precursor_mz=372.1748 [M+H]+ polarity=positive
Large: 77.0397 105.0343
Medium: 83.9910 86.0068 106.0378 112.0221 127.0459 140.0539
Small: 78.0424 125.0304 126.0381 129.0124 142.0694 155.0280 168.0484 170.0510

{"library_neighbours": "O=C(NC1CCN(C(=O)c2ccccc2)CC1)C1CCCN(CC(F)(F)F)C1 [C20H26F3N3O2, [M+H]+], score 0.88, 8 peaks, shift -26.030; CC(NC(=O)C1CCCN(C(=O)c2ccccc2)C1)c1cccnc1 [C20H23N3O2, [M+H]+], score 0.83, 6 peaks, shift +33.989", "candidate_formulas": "C10H26N7O6P (-1.9 ppm), C20H25N3O2S (+2.1 ppm), C14H25ClF3N5O (-6.6 ppm); 70 CHNOPSFCl formulas within 10 ppm", "formula": "C20H25N3O2S", "diagnostic_ions": "105.0343 = benzoyl, 77.0397 = phenyl", "smiles": "CC(C)(C)c1ncc(C(=O)NC2CCN(C(=O)c3ccccc3)CC2)s1", "instrument": "Bruker timsTOF Pro 2", "collision_energy": "60 eV", "ccs": "193.3"}
